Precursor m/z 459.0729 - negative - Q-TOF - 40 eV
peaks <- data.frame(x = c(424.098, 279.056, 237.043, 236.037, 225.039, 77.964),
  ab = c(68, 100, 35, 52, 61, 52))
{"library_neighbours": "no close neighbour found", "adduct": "[M+Cl]-", "neutral_mass": "424.1017", "formula": "C18H18F2N4O4S", "fragments": "279.056 C11H11N4O3S-, 77.964 NO2S-", "rdbe": "11", "smiles": "COc1cc(F)cc(F)c1C1CN(c2nc3cc(S(N)(=O)=O)ccc3[nH]2)CCO1"}
